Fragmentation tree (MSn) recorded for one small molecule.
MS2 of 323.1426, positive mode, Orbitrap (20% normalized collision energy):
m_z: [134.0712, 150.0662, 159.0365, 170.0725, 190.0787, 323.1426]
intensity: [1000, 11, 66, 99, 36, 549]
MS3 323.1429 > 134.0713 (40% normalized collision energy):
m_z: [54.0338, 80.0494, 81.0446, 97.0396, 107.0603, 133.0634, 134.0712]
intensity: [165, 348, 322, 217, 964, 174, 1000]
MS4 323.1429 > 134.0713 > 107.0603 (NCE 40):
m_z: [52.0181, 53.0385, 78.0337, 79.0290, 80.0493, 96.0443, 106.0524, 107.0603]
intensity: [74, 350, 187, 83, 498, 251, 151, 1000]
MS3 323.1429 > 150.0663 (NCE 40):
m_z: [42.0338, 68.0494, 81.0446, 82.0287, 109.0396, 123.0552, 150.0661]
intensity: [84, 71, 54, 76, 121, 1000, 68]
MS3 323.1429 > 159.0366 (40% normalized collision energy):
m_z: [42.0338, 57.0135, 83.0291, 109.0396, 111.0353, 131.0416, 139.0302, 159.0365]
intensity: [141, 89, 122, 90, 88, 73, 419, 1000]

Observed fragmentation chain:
C14H17F2N6O+ -(C7H9F2N3O)-> C7H8N3+ -(CHN)-> C6H7N2+
C14H17F2N6O+ -(C7H9F2N3)-> C7H8N3O+
C14H17F2N6O+ -(C8H12N4)-> C6H5F2N2O+
- Which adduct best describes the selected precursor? [M+H]+
- Formula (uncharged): C14H16F2N6O
- Structural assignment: CN(C(=O)c1cn(C)nc1C(F)F)C1CN(c2cnccn2)C1
